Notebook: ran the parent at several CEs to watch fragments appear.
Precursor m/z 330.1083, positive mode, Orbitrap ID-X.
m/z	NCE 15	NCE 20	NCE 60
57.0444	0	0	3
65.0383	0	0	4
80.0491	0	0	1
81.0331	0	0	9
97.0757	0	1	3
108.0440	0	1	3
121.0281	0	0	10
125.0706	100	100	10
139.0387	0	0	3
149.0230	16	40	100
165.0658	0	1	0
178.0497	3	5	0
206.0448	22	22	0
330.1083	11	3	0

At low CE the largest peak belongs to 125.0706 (C6H9N2O+); by high CE, 149.0230 (C8H5O3+) is largest.
{"adduct": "[M+H]+", "fragments": "206.0448 C10H8NO4+, 149.0230 C8H5O3+, 125.0706 C6H9N2O+", "formula": "C16H15N3O5", "smiles": "CC(=NNC(=O)CNC(=O)c1ccc2c(c1)OCO2)c1ccco1"}
